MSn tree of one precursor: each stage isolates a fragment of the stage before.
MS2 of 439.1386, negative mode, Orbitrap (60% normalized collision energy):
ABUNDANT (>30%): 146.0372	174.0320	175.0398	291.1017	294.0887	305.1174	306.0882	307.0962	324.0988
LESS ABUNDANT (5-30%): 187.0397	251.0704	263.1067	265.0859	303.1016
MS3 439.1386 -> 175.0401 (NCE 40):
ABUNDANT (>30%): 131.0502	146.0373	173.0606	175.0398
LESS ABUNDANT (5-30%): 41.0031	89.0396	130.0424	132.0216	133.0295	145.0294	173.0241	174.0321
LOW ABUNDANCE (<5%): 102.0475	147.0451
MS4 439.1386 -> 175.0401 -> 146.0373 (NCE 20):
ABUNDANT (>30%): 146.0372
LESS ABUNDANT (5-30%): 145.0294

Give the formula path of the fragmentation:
C24H23O8- -(C14H16O5)-> C10H7O3- -(CHO)-> C9H6O2-
1. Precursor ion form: [M-H]-
2. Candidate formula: C24H24O8
3. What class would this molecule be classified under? Phenylpropanoids and polyketides > Depsides and depsidones
4. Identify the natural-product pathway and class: Polyketides > Aromatic polyketides
5. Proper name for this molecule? Auranticin A
6. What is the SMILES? CC=C(C)c1cc(OC)c(C)c2c1Oc1c(CO)c(O)cc(C(C)=CC(=O)O)c1C(=O)O2
7. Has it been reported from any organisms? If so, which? Pycnidiophora aurantiaca
